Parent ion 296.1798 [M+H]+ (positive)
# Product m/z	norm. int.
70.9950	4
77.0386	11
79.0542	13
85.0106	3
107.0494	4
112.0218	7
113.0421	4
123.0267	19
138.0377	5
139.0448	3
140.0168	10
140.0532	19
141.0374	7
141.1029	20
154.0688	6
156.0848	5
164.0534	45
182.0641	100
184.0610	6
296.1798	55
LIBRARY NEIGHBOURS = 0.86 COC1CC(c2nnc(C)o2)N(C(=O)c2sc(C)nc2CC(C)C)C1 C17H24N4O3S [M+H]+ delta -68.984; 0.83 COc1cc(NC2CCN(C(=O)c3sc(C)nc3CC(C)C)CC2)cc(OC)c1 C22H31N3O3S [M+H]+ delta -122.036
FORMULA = C15H25N3OS
FRAGMENTS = 182.0641 C9H12NOS+; 164.0534 C9H10NS+; 141.1029 C7H13N2O+
NAME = methyl({1-[2-methyl-4-(2-methylpropyl)-1,3-thiazole-5-carbonyl]pyrrolidin-3-yl}methyl)amine
SMILES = CNCC1CCN(C(=O)c2sc(C)nc2CC(C)C)C1
INSTRUMENT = Bruker timsTOF Pro 2
COLLISION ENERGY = stepped 20/40/60 eV
CCS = 171.7
